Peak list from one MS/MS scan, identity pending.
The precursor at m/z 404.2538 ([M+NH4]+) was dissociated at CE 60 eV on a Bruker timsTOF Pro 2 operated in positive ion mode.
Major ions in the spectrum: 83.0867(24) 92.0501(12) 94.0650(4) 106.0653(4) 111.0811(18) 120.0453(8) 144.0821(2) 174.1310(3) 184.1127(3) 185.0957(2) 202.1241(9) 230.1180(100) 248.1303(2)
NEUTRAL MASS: 386.2206
PRECURSOR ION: C22H34N3O4+
FRAGMENTS: 230.1180 C14H16NO2+, 202.1241 C13H16NO+, 111.0811 C7H11O+, 92.0501 C6H6N+, 83.0867 C6H11+
FORMULA: C22H30N2O4
RDBE: 9
GROUPS: amide, benzene ring, morpholine
SMILES: O1CCN(C(=O)c2cccc(NC(=O)C3CCCCC3)c2)CC12CCOCC2
